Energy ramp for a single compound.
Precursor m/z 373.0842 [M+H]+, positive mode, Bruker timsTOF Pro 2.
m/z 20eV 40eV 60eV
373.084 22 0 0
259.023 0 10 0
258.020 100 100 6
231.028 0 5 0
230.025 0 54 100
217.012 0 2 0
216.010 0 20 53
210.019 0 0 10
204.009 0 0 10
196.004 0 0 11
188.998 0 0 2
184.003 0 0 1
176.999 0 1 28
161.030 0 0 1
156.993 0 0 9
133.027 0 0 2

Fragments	258.020 C11H7F3NOS+
Formula	C16H15F3N2O3S
Smiles	C(=O)(O)C1CCCN1C(=O)CCc1nc2cc(C(F)(F)F)ccc2s1
